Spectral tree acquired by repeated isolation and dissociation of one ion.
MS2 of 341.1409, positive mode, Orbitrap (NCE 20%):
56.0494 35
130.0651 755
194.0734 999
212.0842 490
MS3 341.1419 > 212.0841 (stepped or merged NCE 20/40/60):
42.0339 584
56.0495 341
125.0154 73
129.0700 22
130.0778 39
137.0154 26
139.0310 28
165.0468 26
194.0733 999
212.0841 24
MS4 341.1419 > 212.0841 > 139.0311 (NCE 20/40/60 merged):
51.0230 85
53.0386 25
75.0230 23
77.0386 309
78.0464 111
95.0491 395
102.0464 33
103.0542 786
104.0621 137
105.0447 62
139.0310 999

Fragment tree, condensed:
C20H22ClN2O+ -(C9H7N)-> C11H15ClNO+ -(C3H7NO)-> C8H8Cl+
Question: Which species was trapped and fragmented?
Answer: [M+H]+
Question: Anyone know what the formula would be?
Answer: C20H21ClN2O
Question: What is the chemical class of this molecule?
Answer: Piperidines / Phenylpiperidines
Question: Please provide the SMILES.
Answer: OC1(c2ccc(Cl)cc2)CCN(Cc2c[nH]c3ccccc23)CC1
